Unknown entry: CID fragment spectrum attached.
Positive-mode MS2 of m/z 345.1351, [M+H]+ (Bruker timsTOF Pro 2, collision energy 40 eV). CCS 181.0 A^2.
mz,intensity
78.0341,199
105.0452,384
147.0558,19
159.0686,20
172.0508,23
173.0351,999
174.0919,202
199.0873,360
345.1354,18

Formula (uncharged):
C20H16N4O2
Detected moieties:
amide; benzene ring; pyridine; pyrimidine
Write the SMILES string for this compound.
CCc1cc(NC(=O)c2cnc3ccccn3c2=O)c2ccccc2n1
